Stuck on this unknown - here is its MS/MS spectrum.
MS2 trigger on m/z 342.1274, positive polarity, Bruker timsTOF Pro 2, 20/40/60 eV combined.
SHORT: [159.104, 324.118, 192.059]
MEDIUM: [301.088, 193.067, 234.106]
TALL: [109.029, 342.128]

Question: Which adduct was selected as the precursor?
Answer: [M+H]+
Question: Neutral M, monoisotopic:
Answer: 341.1198
Question: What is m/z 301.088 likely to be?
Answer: C15H15N3O2S+
Question: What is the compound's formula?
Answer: C18H19N3O2S
Question: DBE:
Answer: 11
Question: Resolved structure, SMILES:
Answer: C=CCn1c(C)cc(-c2csc(NC(=O)c3ccoc3C)n2)c1C
